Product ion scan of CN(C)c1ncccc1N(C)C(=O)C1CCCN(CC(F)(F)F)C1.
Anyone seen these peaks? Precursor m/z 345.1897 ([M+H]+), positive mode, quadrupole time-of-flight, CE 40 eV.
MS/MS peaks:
110.0216	44
112.0375	30
126.0531	48
137.0953	59
138.0530	128
152.1188	209
166.0844	999
